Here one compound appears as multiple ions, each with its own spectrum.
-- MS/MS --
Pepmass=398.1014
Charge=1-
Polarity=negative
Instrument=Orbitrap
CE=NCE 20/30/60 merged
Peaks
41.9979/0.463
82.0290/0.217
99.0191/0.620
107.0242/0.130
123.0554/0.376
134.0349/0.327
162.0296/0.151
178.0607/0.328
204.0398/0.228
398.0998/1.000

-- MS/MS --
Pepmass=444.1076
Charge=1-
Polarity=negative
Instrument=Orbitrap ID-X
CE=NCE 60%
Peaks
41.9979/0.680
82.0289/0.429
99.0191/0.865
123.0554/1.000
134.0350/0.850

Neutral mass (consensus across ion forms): 399.1087 from 398.1014 as [M-H]-; 399.1094 from 444.1076 as [M+HCOO]-
- Top-ranked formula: C19H18ClN5O3
- Which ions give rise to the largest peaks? from the [M-H]- precursor, 204.0398 C9H6N3O3-, 178.0607 C8H8N3O2-, 134.0349 C6H4N3O-, 82.0290 C4H4NO-, 41.9979 CNO-
- In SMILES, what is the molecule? Cc1nn(CC(=O)NCCc2c[nH]c3ccc(Cl)cc23)c(=O)c2noc(C)c12
- What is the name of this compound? N-[2-(5-CHLORO-1H-INDOL-3-YL)ETHYL]-2-{3,4-DIMETHYL-7-OXO-6H,7H-[1,2]OXAZOLO[3,4-D]PYRIDAZIN-6-YL}ACETAMIDE
